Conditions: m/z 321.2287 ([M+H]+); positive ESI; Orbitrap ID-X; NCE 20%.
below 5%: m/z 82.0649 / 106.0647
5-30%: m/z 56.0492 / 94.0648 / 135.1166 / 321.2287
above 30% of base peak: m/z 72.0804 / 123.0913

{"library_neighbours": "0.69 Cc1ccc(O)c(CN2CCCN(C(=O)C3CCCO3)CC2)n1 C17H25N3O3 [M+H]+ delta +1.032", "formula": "C17H28N4O2", "groups": "amide, alcohol", "smiles": "CC(O)c1cn(C2CN(C(=O)CCCC3CCCCC3)C2)nn1"}
